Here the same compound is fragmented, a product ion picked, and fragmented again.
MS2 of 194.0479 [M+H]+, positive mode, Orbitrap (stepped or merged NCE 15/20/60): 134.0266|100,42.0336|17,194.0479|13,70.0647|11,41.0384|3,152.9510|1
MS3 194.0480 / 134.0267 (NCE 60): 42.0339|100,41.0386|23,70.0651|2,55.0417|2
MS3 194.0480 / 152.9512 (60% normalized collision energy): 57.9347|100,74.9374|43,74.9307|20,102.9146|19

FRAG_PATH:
C6H12NO4S+, minus C2H4O2 gives C4H8NO2S+
What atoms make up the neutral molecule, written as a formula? C6H11NO4S
Structure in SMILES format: O=C(O)CCN1CCCS1(=O)=O
